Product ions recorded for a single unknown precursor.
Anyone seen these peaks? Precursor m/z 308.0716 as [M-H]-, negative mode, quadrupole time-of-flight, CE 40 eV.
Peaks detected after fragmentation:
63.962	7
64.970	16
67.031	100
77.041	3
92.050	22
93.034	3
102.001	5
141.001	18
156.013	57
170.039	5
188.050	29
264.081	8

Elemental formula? C13H15N3O4S. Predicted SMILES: C(=O)(O)c1cccc(S(=O)(=O)NCCCn2cccn2)c1.
